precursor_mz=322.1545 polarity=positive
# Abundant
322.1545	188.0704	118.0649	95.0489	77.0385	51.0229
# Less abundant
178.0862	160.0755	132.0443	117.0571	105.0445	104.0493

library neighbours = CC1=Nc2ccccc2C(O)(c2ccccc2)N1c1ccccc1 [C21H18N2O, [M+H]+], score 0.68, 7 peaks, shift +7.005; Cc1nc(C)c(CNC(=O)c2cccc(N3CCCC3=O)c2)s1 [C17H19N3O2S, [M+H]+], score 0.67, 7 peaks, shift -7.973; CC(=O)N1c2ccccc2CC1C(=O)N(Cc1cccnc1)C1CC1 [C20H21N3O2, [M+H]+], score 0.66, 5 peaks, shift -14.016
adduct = [M+H]+
formula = C19H19N3O2
groups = amide, lactam, benzene ring
name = 3-(2-oxo-1-pyrrolidinyl)-N'-(1-phenylethylidene)benzohydrazide
smiles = CC(=NNC(=O)c1cccc(N2CCCC2=O)c1)c1ccccc1
instrument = Orbitrap ID-X, MSn scans merged into one pseudo-MS2
collision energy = stepped or merged NCE 20/30/40/60
